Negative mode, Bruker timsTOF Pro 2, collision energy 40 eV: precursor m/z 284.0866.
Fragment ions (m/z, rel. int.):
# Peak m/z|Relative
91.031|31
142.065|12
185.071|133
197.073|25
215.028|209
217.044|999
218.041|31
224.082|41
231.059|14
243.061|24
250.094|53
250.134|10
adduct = [M-H]-
formula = C15H15N3OS
smiles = C(C#N)CCSc1nc(=O)c(C)c(-c2ccccc2)[nH]1
name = 4-[(5-methyl-4-oxo-6-phenyl-1,4-dihydropyrimidin-2-yl)sulfanyl]butanenitrile
